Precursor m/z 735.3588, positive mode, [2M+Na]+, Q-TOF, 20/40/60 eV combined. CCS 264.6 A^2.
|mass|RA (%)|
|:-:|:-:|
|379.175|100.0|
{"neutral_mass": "356.1848", "formula": "C19H24N4O3", "fragments": "379.175 C19H24N4NaO3+"}
